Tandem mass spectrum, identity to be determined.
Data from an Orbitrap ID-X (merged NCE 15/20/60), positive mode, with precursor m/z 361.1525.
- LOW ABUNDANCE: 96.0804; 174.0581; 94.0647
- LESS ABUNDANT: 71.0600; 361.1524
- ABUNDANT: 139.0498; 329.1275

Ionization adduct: [M+H]+. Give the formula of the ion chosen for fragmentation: C14H25N4O5S+. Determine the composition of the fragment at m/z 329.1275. C13H21N4O4S+. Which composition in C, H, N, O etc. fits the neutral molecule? C14H24N4O5S. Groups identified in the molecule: amide, methoxy, sulfonamide, piperidine, pyrazole. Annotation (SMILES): COc1nn(C)cc1C(=O)NCC1(OC)CCN(S(C)(=O)=O)CC1.
